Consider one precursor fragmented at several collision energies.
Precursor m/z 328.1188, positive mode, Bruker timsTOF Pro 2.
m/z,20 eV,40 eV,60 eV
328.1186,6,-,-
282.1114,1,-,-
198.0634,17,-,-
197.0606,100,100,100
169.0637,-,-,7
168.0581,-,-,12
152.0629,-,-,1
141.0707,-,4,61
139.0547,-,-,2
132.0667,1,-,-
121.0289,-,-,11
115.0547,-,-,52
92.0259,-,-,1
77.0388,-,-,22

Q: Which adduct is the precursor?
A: [M+H]+
Q: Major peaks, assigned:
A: 197.0606 C13H9O2+; 168.0581 C12H8O+; 141.0707 C11H9+; 121.0289 C7H5O2+; 77.0388 C6H5+
Q: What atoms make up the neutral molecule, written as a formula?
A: C18H17NO5
Q: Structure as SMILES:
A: O=C(O)C1CN(C(=O)c2ccccc2Oc2ccccc2)CCO1
